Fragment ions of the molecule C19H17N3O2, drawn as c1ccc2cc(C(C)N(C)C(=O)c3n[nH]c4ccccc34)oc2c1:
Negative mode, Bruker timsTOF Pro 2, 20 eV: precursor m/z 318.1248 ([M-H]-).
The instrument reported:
strong (>30%): 318.1246 [C19H16N3O2-] 212.0830 174.0922 [C11H12NO-]
medium (5-30%): 174.0671 [C9H8N3O-] 261.1028
weak (<5%): 117.0465 [C7H5N2-] 274.1354 [C18H16N3-]
CCS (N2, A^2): 183.1
